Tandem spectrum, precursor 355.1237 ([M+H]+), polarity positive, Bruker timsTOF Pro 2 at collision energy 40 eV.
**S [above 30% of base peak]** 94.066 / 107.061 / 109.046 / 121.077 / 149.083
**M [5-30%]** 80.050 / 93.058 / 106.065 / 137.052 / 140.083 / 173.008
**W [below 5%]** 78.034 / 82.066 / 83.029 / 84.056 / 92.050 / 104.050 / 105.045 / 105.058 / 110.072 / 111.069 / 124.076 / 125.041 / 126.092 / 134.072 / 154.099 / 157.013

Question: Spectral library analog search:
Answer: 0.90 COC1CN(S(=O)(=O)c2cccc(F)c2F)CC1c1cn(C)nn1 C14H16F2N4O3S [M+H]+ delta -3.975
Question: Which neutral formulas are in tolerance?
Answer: C15H25ClFO4P (+0.3 ppm), C15H19FN4O3S (+0.7 ppm), C16H23N2O3PS (-0.8 ppm), C17H17F3N2O3 (-7.6 ppm); 93 CHNOPSFCl formulas within 10 ppm
Question: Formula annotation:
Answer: C15H19FN4O3S
Question: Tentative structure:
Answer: COC1CN(S(=O)(=O)c2c(C)cccc2F)CC1c1cn(C)nn1
